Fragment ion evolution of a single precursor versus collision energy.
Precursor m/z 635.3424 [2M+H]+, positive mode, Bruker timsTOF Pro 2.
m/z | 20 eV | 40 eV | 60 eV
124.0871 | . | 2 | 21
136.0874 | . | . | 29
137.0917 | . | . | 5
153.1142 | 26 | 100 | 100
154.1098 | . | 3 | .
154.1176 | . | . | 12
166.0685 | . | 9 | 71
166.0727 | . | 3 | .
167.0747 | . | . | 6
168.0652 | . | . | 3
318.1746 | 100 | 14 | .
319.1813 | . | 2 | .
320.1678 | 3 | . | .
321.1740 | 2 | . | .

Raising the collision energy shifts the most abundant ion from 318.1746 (C16H24N5S+) to 153.1142 (C7H13N4+).
Formula: C16H23N5S
Smiles: CCc1nc2c(s1)C(NCc1nnc3n1CCCC3)CCC2
